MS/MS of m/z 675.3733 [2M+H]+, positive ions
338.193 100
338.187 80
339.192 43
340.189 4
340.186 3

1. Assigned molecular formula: C17H27N3O2S
2. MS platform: Bruker timsTOF Pro 2
3. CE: 20 eV
4. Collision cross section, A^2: 264.3
